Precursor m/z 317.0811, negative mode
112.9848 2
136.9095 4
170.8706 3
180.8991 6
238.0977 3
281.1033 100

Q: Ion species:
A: [M+Cl]-
Q: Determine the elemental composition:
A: C15H14N4O2
Q: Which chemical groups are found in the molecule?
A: lactam, urea, benzene ring
Q: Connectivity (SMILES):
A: CC(=C1C(=O)Nc2ccc(NC(N)=O)cc21)c1ccc[nH]1
Q: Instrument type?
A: Orbitrap ID-X
Q: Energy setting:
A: 15% (normalized)
